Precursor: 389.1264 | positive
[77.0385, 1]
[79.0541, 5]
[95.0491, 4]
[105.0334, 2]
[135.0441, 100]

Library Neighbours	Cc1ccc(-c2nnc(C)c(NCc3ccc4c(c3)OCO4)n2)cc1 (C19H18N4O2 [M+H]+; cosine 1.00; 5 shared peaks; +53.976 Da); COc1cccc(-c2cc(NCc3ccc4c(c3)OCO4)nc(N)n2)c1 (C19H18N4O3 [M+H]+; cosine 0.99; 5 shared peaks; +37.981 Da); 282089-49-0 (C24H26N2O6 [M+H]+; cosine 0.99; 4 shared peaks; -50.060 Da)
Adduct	[M+H]+
Formula	C20H21ClN2O4
Diagnostic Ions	135.0441 = methylenedioxybenzyl or methoxybenzoyl
Class	Benzodioxoles
Smiles	O=C(COc1ccc(Cl)cc1)N1CCN(Cc2ccc3c(c2)OCO3)CC1
Name	fipexide
Instrument	Orbitrap ID-X
Collision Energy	60% (normalized)
